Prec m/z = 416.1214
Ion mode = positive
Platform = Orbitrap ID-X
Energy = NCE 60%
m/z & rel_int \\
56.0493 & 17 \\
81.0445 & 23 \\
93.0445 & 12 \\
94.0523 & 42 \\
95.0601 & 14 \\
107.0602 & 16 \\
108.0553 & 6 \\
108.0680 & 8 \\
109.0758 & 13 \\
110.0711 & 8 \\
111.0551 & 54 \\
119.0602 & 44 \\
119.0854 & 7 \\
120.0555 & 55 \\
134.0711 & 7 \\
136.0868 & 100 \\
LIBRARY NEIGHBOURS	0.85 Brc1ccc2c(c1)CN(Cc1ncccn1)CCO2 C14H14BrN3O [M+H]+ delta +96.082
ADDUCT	[M+H]+
CANDIDATE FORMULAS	C21H16F3N3O3 (-0.6 ppm), C16H22N3O8P (-0.8 ppm), C17H22ClN3O7 (-1.2 ppm), C14H13F4N9O2 (+3.1 ppm); 96 CHNOPSFCl formulas within 5 ppm
FORMULA	C21H16F3N3O3
PRECURSOR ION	C21H17F3N3O3+
FRAGMENTS	136.0868 C7H10N3+, 120.0555 C6H6N3+, 119.0602 C7H7N2+
CLASS	Organoheterocyclic compounds / Benzoxazepines
SMILES	O=C1c2cc(-c3ccc(OC(F)(F)F)cc3)ccc2OCCN1Cc1ncccn1
NAME	Eleclazine
